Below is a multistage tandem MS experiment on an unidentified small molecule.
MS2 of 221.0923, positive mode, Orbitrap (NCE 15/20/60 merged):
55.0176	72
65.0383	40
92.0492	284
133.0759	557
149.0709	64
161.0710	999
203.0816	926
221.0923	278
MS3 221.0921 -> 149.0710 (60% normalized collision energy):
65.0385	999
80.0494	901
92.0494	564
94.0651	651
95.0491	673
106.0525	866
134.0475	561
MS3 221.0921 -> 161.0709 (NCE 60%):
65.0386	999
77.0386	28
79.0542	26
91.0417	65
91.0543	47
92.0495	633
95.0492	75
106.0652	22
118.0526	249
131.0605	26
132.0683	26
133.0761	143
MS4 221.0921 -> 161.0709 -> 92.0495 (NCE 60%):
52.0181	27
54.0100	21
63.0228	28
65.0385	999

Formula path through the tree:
C11H13N2O3+ -(C3H4O2)-> C8H9N2O+
C11H13N2O3+ -(C2H4O2)-> C9H9N2O+
{"adduct": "[M+H]+", "formula": "C11H12N2O3", "smiles": "c12ccccc1n(CCC(=O)O)c(=O)n2C"}
